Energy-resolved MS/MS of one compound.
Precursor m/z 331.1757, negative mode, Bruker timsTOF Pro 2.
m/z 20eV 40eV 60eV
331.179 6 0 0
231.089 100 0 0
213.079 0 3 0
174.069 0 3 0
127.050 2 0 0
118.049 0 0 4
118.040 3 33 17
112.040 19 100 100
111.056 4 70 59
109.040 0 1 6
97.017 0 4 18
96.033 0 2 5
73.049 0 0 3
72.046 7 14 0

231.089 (C11H11N4O2-) dominates at low energy and 112.040 (C5H6NO2-) at high energy.
Q: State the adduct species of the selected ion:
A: [M-H]-
Q: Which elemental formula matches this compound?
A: C17H24N4O3
Q: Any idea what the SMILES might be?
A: CN(Cc1nc(-c2cccnc2)no1)C(=O)CC(O)CC(C)(C)C
Q: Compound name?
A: 3-hydroxy-N,5,5-trimethyl-N-{[3-(pyridin-3-yl)-1,2,4-oxadiazol-5-yl]methyl}hexanamide
